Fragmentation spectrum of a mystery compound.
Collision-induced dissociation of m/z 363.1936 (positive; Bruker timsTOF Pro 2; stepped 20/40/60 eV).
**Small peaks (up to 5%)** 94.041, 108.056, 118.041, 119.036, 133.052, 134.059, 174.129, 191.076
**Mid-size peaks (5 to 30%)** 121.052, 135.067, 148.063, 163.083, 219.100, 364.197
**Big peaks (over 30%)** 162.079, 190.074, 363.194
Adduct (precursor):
[M+H]+
Neutral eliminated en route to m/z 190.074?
C12H15N
Anyone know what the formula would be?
C20H22N6O
Compound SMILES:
c1(C2=CCN(C(=O)CN(C)c3ncnc4nc[nH]c34)CC2)ccccc1C
